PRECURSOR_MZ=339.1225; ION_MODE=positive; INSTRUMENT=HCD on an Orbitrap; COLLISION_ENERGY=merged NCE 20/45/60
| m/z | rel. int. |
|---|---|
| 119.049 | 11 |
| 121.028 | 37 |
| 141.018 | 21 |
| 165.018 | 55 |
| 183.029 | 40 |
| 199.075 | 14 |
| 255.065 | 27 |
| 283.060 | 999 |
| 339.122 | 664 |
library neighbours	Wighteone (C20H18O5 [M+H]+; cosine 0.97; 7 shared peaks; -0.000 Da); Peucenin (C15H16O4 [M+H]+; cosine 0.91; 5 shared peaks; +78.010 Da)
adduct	[M+H]+
formula	C20H18O5
fragments	283.060 C16H11O5+
class	Isoflavonoids
np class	Shikimates and Phenylpropanoids / Isoflavonoids
smiles	CC1(C)CCc2c(cc3occ(-c4ccc(O)cc4)c(=O)c3c2O)O1
name	Dihydroalpinumisoflavone
reported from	Erythrina variegata
